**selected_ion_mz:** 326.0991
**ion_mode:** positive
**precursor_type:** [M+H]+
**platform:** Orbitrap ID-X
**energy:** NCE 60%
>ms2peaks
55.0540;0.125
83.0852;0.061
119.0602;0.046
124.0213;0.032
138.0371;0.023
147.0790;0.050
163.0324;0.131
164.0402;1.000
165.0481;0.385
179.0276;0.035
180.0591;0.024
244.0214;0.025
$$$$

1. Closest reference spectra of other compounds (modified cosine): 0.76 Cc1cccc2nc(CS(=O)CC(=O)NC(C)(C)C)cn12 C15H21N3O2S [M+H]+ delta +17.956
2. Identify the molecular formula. C14H19N3O2S2
3. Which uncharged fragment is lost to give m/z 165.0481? C6H11NO2S
4. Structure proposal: Cn1nccc1-c1csc(S(=O)(=O)NC2CCCCC2)c1
5. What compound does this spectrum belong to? N-CYCLOHEXYL-4-(1-METHYL-1H-PYRAZOL-5-YL)THIOPHENE-2-SULFONAMIDE
